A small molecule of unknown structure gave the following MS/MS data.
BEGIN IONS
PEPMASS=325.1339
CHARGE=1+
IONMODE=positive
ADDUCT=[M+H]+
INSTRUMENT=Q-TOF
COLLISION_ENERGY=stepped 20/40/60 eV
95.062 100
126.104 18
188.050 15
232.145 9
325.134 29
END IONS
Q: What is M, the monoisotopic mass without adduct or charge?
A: 324.1256
Q: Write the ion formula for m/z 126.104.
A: C6H12N3+
Q: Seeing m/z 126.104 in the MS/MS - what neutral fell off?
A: C8H9NO3S
Q: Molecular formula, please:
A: C14H20N4O3S
Q: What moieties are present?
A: sulfonamide; pyrrolidine; furan; imidazole
Q: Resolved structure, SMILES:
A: CN(Cc1nccn1C)S(=O)(=O)N1CCCC1c1ccco1
